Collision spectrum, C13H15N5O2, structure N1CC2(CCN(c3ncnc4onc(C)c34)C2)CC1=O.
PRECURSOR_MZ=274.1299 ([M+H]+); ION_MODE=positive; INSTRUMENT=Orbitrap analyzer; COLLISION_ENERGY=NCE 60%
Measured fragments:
{"peaks": [[80.0491,100],[186.0663,87],[109.0393,82],[42.0337,77],[93.0444,71],[82.0648,63]]}
